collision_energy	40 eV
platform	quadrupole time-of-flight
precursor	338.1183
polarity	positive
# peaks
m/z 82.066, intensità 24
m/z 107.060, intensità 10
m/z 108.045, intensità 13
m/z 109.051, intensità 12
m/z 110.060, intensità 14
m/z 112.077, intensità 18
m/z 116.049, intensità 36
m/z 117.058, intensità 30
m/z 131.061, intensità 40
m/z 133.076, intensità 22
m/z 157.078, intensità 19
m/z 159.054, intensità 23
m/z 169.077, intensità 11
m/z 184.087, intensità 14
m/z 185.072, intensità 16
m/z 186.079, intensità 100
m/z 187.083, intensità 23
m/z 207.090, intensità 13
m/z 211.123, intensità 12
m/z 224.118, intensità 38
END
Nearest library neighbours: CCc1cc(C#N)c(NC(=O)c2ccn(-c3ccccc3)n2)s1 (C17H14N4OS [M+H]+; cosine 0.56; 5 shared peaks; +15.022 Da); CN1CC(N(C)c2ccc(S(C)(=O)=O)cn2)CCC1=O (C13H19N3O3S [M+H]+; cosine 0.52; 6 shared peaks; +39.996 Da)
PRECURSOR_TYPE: [M+H]+
Mass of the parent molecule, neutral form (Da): 337.1096
Top-ranked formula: C15H19N3O4S
Top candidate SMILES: COCc1ccccc1-c1noc(CC2CNCCS2(=O)=O)n1
Identify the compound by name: 2-({3-[2-(methoxymethyl)phenyl]-1,2,4-oxadiazol-5-yl}methyl)-1lambda6-thiomorpholine-1,1-dione
